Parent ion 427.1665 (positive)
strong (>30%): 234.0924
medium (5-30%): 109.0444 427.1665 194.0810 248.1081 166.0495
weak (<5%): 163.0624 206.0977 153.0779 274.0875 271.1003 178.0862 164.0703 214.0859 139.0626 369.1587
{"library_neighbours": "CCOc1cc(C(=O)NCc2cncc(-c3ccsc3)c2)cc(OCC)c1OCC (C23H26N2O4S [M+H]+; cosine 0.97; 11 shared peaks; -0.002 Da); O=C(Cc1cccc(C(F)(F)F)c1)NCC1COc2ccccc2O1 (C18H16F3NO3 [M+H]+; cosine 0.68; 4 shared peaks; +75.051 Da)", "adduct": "[M+H]+", "candidate_formulas": "C23H23FN2O5 (+0.3 ppm), C16H21ClF2N10 (-3.5 ppm), C10H28ClFN8O5S (+3.8 ppm), C13H25Cl2FN10O (+4.3 ppm), C26H23ClN4 (-4.5 ppm); 95 CHNOPSFCl formulas within 5 ppm", "formula": "C23H23FN2O5", "diagnostic_ions": "109.0444 = fluorobenzyl", "groups": "amide; methoxy; benzene ring; pyridine; aryl fluoride", "smiles": "COc1ccc(NC(=O)Cn2cc(OCc3ccccc3F)c(=O)cc2C)c(OC)c1", "instrument": "Orbitrap ID-X", "collision_energy": "NCE 30"}
